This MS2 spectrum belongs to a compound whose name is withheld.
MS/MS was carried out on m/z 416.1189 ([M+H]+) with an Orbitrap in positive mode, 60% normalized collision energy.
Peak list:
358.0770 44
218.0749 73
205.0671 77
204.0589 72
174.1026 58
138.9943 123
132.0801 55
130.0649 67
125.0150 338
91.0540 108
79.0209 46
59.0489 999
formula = C21H22ClN3O2S
smiles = COCCn1c(CCc2ccccc2)nnc1SCC(=O)c1ccc(Cl)cc1
